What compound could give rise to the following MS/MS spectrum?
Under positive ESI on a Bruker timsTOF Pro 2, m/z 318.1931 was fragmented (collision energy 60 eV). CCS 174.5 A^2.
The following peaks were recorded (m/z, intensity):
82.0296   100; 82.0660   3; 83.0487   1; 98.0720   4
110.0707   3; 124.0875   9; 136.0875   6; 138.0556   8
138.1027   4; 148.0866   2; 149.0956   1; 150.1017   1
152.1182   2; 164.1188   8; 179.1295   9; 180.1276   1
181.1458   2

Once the [M+H]+ adduct is accounted for, M = 318.1931 - 1.0073 = 317.1858 Da.
Candidate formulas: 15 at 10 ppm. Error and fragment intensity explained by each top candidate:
C13H24FN5O3 -1.6 ppm, 99%
C16H23N5O2 +2.0 ppm, 100%
C14H28N3O3P -3.2 ppm, 99%
Chosen: C16H23N5O2. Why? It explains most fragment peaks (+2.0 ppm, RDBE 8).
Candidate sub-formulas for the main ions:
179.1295 C9H15N4+, loss of C7H9NO2
164.1188 C9H14N3+, loss of C7H10N2O2
138.0556 C7H8NO2+, loss of C9H16N4
124.0875 C6H10N3+, loss of C10H14N2O2
82.0296 C4H4NO+, loss of C12H20N4O
For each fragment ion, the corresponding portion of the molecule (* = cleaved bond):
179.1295 *N1CCC(c2n[nH]c(CC)n2)CC1
164.1188 *CCC(CC*)c1n[nH]c(CC)n1
138.0556 *C(=O)c1c(C)noc1CC
82.0296 *c1onc(C)c1*
The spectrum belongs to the C16H23N5O2 compound CCc1nc(C2CCN(C(=O)c3c(C)noc3CC)CC2)n[nH]1.
